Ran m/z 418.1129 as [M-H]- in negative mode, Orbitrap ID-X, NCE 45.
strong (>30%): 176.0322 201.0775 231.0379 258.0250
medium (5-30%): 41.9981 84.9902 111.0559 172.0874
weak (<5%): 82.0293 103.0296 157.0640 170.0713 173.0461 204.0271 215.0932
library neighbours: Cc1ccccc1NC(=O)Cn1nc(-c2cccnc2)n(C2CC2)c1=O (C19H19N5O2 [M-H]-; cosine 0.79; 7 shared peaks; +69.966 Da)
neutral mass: 419.1205
formula: C19H16F3N5O3
diagnostic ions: 41.9981 = cyanate
groups: amide; benzene ring; pyridine; trifluoromethyl
smiles: O=C(Cn1nc(-c2cccnc2)n(C2CC2)c1=O)Nc1ccc(OC(F)(F)F)cc1
